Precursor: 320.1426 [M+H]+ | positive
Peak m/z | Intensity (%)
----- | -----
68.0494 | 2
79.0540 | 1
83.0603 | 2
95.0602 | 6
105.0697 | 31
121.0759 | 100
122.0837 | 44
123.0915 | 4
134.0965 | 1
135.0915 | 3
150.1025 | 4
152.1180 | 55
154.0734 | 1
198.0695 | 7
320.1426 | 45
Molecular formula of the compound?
C16H21N3O2S
Which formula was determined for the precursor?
C16H22N3O2S+
Major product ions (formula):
198.0695 C8H12N3OS+, 152.1180 C8H14N3+, 150.1025 C8H12N3+, 123.0915 C7H11N2+, 122.0837 C7H10N2+, 121.0759 C7H9N2+, 105.0697 C8H9+, 95.0602 C5H7N2+
Structure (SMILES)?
n1cc(C)cn1CC1CN(S(=O)(=O)CCc2ccccc2)C1
Proposed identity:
4-methyl-1-{[1-(2-phenylethanesulfonyl)azetidin-3-yl]methyl}-1H-pyrazole
Instrument:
Orbitrap ID-X
Energy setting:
NCE 45%
